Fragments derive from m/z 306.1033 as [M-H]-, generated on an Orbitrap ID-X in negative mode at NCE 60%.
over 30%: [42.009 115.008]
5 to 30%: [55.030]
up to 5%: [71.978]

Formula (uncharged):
C13H17N5O2S
Give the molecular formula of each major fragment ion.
115.008 C2H3N4S-
Title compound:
N-(4-ethoxyphenyl)-2-[(1-methyl-1H-tetrazol-5-yl)thio]propanamide
Report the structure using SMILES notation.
CCOc1ccc(NC(=O)C(C)Sc2nnnn2C)cc1
